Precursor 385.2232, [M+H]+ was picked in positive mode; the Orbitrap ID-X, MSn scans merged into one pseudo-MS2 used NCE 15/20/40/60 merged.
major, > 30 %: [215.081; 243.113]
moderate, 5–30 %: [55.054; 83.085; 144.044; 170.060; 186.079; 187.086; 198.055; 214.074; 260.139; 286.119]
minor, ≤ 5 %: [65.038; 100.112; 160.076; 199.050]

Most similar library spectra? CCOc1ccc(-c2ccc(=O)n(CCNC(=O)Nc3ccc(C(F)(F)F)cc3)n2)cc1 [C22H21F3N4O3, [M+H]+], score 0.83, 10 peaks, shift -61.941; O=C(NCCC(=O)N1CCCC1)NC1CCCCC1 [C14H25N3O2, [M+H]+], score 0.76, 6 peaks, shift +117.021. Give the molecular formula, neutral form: C21H28N4O3. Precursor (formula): C21H29N4O3+. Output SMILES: CCOc1ccc(-c2ccc(=O)n(CCNC(=O)NC3CCCCC3)n2)cc1.
